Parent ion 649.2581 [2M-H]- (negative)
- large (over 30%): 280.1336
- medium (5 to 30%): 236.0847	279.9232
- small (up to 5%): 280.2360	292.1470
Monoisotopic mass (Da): 325.1314
Which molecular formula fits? C19H19NO4
IHD? 11
Which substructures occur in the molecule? carboxylic acid, amide, methoxy, benzene ring
Annotated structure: COc1cccc(-c2ccc(CNC(=O)C3(C(=O)O)CC3)cc2)c1
Instrument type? Bruker timsTOF Pro 2
CE: 60 eV
CCS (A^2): 246.2
